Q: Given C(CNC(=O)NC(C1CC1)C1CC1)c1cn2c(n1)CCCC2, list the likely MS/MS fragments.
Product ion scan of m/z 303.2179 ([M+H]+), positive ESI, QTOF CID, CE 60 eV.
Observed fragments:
> 30 %: m/z 107.061, 136.100, 149.108
5–30 %: m/z 108.069, 121.076, 192.114
≤ 5 %: m/z 77.039, 80.050, 94.053, 95.061, 134.084, 135.092
CCS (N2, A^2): 177.5
